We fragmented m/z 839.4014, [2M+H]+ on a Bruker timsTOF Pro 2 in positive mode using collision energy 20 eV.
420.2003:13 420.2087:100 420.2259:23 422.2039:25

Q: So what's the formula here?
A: C22H30ClN3O3
Q: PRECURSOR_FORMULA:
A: C44H61Cl2N6O6+
Q: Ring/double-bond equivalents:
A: 9
